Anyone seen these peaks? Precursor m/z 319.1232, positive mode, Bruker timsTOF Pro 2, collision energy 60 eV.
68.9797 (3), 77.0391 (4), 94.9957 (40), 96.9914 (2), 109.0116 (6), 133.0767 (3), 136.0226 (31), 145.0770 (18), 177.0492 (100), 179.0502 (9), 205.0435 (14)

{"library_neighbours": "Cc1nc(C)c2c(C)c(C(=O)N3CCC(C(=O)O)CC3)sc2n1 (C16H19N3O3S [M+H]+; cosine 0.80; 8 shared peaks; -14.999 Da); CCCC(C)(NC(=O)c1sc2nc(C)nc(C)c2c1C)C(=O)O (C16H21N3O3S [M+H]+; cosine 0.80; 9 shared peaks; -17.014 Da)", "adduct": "[M+H]+", "neutral_mass": "318.1150", "candidate_formulas": "C15H18N4O2S (+2.8 ppm), C14H20ClFN2O3 (+4.0 ppm), C16H19N2O3P (+8.2 ppm); 58 CHNOPSFCl formulas within 10 ppm", "formula": "C15H18N4O2S", "smiles": "Cc1nc(C)c2c(C)c(C(=O)NCC(=O)NC3CC3)sc2n1"}
